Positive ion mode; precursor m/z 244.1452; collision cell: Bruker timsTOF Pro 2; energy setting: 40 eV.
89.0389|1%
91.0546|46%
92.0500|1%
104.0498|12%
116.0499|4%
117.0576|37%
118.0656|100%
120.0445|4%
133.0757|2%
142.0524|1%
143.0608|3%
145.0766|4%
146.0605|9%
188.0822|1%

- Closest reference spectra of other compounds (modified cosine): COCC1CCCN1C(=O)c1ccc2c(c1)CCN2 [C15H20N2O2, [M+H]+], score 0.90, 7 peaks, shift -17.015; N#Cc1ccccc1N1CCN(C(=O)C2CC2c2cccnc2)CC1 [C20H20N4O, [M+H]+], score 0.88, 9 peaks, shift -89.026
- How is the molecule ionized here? [M+H]+
- Which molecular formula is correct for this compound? C14H17N3O
- For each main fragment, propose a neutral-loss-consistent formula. 146.0605 C9H8NO+; 145.0766 C9H9N2+; 120.0445 C7H6NO+; 118.0656 C8H8N+; 117.0576 C8H7N+; 116.0499 C8H6N+; 104.0498 C7H6N+
- The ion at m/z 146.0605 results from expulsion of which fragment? C5H10N2
- Deduced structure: CC(C)(C)c1noc(C2(c3cccnc3)CC2)n1
